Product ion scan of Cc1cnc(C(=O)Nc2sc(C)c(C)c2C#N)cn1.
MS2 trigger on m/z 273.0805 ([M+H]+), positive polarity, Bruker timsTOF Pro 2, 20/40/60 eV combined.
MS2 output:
- High [30-100%]: 93.045, 121.040
- Mid [5-30%]: 255.070, 273.081, 66.035
- Low [0-5%]: 246.070, 111.056
CCS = 163.9
